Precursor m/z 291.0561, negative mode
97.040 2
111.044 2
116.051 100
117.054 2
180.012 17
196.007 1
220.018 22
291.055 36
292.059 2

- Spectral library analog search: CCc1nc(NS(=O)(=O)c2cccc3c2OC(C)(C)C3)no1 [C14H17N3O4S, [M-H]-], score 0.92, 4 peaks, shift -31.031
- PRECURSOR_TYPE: [M-H]-
- Formula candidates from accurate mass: C12H12N4O3S (+1.3 ppm), C8H16F3N2O2PS (+4.0 ppm), C9H19ClF2N2S2 (-4.3 ppm), C8H11F2N6O2P (-5.3 ppm), C11H16O7S (+5.8 ppm); 59 CHNOPSFCl formulas within 10 ppm
- Elemental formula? C12H12N4O3S
- Note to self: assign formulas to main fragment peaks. 220.018 C9H6N3O2S-, 180.012 C8H6NO2S-, 116.051 C8H6N-
- What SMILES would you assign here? CCc1nc(NS(=O)(=O)Cc2ccc(C#N)cc2)no1
- Which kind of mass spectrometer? Bruker timsTOF Pro 2
- CE: 20 eV
- CCS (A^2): 166.5
